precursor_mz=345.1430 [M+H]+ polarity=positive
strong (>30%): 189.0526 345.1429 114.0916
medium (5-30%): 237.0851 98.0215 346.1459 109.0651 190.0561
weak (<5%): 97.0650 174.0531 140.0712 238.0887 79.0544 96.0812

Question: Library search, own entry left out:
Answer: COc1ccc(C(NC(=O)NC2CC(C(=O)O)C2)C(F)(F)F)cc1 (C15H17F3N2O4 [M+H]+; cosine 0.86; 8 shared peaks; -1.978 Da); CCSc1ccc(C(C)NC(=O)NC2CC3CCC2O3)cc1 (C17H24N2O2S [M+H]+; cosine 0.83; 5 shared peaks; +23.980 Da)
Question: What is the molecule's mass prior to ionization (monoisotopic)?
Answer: 344.1348
Question: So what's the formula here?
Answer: C16H19F3N2O3
Question: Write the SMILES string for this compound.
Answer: COc1ccc(C(NC(=O)NC2CC3CCC2O3)C(F)(F)F)cc1
Question: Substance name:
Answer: 3-{7-oxabicyclo[2.2.1]heptan-2-yl}-1-[2,2,2-trifluoro-1-(4-methoxyphenyl)ethyl]urea
Question: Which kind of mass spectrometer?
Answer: Bruker timsTOF Pro 2
Question: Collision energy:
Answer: 20 eV
Question: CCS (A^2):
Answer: 175.7
